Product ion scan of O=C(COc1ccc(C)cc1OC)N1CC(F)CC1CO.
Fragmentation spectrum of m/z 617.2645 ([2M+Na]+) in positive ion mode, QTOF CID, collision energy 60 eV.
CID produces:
No.|m/z (Th)|RelativeIntensity|Annotation
1|320.127|999|C15H20FNNaO4+
2|160.050|280|C8H9NaO2+
3|166.064|151|C7H10FNNaO+
4|153.057|78|
5|142.064|60|C5H10FNNaO+
6|120.042|25|C5H7NNaO+
CCS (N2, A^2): 244.7
